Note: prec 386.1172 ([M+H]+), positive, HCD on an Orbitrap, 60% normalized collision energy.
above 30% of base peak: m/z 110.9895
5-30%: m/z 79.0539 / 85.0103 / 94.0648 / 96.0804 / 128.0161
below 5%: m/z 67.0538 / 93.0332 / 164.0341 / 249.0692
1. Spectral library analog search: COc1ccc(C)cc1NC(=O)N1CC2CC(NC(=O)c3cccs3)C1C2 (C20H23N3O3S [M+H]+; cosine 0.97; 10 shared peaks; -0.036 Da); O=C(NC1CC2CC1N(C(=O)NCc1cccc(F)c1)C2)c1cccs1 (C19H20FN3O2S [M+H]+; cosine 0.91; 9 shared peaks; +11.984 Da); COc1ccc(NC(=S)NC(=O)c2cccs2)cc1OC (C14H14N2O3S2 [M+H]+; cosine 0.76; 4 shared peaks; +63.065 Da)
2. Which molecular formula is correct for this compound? C19H19N3O4S
3. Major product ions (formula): 128.0161 C5H6NOS+, 110.9895 C5H3OS+, 96.0804 C6H10N+
4. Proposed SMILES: c1cc(NC(=O)N2CC3CC(NC(=O)c4cccs4)C2C3)cc2c1OCO2
